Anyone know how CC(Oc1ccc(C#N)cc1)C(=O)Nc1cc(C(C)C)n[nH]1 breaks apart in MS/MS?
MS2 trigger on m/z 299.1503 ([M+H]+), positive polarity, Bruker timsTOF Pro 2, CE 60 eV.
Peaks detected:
83.061, 4; 84.056, 4; 93.045, 4; 102.034, 4; 110.072, 100; 120.056, 2; 124.087, 3; 125.095, 12; 136.087, 10; 152.119, 2; 162.103, 5
